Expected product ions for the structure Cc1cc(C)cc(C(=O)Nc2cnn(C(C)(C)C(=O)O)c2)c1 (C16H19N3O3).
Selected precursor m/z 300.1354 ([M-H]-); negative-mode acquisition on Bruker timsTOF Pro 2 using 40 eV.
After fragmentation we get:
big peaks: m/z 240.1131 [C14H14N3O-], 214.0979 [C12H12N3O-], 172.0762, 148.0781 [C9H10NO-], 130.0659 [C9H8N-]
mid-size peaks: m/z 229.1337, 213.0927, 202.1223, 186.0789, 185.1078, 172.0865 [C10H10N3-], 134.0339 [C6H4N3O-], 123.0563 [C6H7N2O-], 108.0554 [C5H6N3-], 108.0524, 108.0192 [C4H2N3O-]
Ion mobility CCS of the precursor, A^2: 175.3
